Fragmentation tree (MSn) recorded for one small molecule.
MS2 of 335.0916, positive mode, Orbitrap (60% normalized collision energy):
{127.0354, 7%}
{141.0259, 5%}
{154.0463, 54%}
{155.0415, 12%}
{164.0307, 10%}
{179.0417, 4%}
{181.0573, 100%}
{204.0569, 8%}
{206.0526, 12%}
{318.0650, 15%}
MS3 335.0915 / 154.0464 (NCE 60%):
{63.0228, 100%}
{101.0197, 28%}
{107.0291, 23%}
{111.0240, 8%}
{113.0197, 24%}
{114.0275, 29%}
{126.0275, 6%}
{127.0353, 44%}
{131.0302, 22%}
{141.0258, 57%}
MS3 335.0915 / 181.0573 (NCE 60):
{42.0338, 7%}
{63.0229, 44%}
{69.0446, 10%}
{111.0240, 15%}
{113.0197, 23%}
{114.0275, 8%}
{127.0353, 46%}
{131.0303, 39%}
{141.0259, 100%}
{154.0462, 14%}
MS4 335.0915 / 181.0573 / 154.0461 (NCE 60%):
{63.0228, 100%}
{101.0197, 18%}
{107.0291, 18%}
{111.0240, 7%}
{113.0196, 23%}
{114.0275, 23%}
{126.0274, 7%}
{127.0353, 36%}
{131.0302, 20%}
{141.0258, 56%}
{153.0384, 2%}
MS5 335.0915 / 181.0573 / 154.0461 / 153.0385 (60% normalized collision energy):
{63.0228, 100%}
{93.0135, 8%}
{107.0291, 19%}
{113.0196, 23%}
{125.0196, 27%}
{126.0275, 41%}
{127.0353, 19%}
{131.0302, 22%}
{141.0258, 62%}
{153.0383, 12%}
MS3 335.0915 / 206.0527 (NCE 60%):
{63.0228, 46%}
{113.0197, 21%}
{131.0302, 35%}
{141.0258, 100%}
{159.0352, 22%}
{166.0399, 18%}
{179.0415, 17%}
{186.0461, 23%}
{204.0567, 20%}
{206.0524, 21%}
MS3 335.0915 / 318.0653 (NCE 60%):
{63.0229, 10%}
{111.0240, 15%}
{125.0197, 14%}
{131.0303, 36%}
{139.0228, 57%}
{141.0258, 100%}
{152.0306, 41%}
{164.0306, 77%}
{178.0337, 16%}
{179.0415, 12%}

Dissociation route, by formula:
C16H11F4N4+, minus C6H5F2N gives C10H6F2N3+
C16H11F4N4+, minus H3N gives C16H8F4N3+
adduct: [M+H]+
formula: C16H10F4N4
smiles: Fc1cc(F)cc(Nc2ccnc(Nc3cc(F)cc(F)c3)n2)c1
name: N-[2-(3,5-difluoroanilino)-4-pyrimidinyl]-N-(3,5-difluorophenyl)amine
